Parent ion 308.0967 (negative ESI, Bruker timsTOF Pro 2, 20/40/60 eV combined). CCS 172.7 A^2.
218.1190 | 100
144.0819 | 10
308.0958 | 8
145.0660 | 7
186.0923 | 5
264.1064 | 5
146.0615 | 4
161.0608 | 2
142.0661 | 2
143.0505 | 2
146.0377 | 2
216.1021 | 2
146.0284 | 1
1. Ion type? [M-H]-
2. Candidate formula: C15H19NO4S
3. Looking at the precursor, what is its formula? C15H18NO4S-
4. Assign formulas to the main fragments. 218.1190 C13H16NO2-; 145.0660 C10H9O-; 144.0819 C10H10N-
5. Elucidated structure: COc1ccccc1CCC(=O)NC1(C(=O)O)CCSC1
6. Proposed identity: 3-[3-(2-methoxyphenyl)propanamido]thiolane-3-carboxylic acid
